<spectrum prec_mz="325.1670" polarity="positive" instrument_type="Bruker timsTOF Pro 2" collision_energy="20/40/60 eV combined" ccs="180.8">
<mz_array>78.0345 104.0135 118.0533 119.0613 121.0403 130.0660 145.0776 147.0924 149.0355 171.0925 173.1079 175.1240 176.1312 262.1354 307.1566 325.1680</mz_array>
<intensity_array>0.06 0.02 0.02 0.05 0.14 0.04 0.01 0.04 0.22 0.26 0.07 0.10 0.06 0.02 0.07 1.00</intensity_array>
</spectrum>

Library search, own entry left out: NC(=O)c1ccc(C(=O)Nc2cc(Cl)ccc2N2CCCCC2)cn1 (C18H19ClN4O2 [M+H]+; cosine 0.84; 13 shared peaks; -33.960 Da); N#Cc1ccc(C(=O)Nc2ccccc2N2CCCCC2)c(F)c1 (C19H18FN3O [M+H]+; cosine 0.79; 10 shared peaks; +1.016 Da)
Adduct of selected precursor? [M+H]+
Which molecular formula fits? C18H20N4O2
RDBE: 11
Canonical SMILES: NC(=O)c1ccc(C(=O)Nc2ccccc2N2CCCCC2)cn1
